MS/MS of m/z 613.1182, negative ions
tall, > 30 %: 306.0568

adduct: [2M-H]-
formula: C13H13N3O4S
precursor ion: C26H25N6O8S2-
instrument: Bruker timsTOF Pro 2
collision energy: 20 eV
ccs: 218.2
